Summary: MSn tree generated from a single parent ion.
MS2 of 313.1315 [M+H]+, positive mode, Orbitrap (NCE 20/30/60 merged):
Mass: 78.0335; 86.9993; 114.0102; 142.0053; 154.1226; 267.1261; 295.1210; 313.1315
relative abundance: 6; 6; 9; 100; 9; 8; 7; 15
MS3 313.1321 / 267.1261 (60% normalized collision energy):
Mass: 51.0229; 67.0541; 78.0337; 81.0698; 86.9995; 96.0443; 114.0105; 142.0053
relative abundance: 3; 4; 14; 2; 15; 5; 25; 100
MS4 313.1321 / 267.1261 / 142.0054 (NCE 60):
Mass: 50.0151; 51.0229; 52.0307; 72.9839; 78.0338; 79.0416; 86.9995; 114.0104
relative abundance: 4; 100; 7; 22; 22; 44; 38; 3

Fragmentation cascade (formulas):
C15H22ClN2O3+, minus CH2O2 gives C14H20ClN2O+, minus C8H15N gives C6H5ClNO+
{"formula": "C15H21ClN2O3", "smiles": "Cn1cc(Cl)cc1C(=O)N1CCCC(C(C)(C)C(=O)O)C1"}
